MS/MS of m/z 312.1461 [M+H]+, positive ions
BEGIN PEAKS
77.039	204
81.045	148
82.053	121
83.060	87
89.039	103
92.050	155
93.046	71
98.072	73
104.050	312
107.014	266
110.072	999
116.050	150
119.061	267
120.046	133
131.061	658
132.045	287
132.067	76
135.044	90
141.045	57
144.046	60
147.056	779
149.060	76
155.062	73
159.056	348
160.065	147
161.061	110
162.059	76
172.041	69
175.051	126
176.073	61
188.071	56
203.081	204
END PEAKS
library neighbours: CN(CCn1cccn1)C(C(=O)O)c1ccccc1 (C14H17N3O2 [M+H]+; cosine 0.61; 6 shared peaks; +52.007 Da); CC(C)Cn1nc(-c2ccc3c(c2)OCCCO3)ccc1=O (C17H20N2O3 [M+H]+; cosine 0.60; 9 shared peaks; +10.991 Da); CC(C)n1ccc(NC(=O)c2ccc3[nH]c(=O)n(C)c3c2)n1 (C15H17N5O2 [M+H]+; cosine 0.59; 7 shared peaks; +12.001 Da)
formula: C16H17N5O2
fragments: 203.081 C11H11N2O2+; 159.056 C9H7N2O+; 147.056 C8H7N2O+; 131.061 C8H7N2+; 110.072 C5H8N3+; 107.014 C6H3O2+; 81.045 C4H5N2+; 77.039 C6H5+
diagnostic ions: 77.039 = phenyl
smiles: Cn1ccc(NCc2c[nH]nc2-c2ccc3c(c2)OCCO3)n1
instrument: Bruker timsTOF Pro 2
collision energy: 60 eV
ccs: 167.8
